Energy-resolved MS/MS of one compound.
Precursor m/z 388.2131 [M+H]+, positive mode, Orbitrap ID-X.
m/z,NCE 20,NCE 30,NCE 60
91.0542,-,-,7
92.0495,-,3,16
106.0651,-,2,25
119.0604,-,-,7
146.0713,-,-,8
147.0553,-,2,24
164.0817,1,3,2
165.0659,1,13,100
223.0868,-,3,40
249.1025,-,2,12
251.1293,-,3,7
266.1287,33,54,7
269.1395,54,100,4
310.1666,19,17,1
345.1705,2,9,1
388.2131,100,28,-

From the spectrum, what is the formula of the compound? C23H25N5O
What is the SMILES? O=C(NCCc1cccnc1)c1cccnc1N1CCNC(c2ccccc2)C1
Common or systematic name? 2-(3-PHENYLPIPERAZIN-1-YL)-N-[2-(PYRIDIN-3-YL)ETHYL]PYRIDINE-3-CARBOXAMIDE
